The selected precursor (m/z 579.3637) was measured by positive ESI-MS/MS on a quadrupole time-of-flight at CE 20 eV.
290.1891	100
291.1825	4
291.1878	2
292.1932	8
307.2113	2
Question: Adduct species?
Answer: [2M+H]+
Question: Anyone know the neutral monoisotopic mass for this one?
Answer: 289.1790
Question: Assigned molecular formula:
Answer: C16H23N3O2
Question: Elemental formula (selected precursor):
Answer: C32H47N6O4+
